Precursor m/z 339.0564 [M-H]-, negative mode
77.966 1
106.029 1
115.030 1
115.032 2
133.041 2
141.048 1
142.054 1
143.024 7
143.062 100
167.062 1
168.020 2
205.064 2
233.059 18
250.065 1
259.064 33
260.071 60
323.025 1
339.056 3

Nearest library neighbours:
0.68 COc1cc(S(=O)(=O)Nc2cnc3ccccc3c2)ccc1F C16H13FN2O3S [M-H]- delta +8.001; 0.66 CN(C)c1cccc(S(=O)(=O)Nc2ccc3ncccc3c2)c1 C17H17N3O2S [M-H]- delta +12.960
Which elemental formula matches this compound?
C16H12N4O3S
Notes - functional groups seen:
aniline nitrogen; sulfonamide; benzene ring; pyridine
Please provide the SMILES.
Cc1noc2ncc(S(=O)(=O)Nc3cccc4cccnc34)cc12
Molecule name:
3-methyl-N-(quinolin-8-yl)-[1,2]oxazolo[5,4-b]pyridine-5-sulfonamide
Which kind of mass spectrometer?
Bruker timsTOF Pro 2
Which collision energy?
40 eV
Collision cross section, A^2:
174.8
